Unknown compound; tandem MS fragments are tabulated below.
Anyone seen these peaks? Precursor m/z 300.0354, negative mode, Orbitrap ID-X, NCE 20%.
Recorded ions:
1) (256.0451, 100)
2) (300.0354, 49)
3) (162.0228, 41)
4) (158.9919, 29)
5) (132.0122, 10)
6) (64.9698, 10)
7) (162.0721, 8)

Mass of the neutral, [M-H]- basis: 300.0354 + 1.0073 = 301.0427 Da
Tolerance 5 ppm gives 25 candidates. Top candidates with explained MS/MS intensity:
C9H13F2NO6S -1.6 ppm, 96%
C6H11F4NO8 +2.0 ppm, 86%
C12H12FNO5S +2.2 ppm, 100%
C10H14F3NO2S2 +2.9 ppm, 96%
Fragment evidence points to C12H12FNO5S; deviation +2.2 ppm, 7 rings plus double bonds.
Product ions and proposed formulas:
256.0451 C11H11FNO3S-, loss of carbon dioxide (CO2)
162.0228 C5H8NO3S-, loss of C7H3FO2
158.9919 C6H4FO2S-, loss of C6H7NO3
132.0122 C4H6NO2S-, loss of C8H5FO3
64.9698 HO2S-, loss of C12H10FNO3
Proposed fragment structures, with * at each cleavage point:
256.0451 *c1cc(F)cc(S(=O)(=O)N2CCOC3CC32)c1
162.0228 *S(=O)(=O)N1CCOC2CC21
158.9919 *c1cc(F)cc(S(*)(=O)=O)c1
Result: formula C12H12FNO5S, SMILES O=C(O)c1cc(F)cc(S(=O)(=O)N2CCOC3CC32)c1
